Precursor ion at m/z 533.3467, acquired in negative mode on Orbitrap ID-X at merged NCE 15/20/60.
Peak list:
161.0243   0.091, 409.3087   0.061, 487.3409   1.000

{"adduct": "[M+HCOO]-", "formula": "C30H48O5", "class": "Lipids and lipid-like molecules > Prenol lipids > Triterpenoids", "np_class": "Terpenoids > Triterpenoids", "groups": "carboxylic acid, alcohol", "smiles": "CC1(C)CCC2(C(=O)O)CCC3(C)C(=CCC4C5(C)CC(O)C(O)C(C)(CO)C5CCC43C)C2C1", "reported_from": "Terminalia arjuna, Terminalia alata, Phytolacca dodecandra, Syzygium sandwicense, among others"}
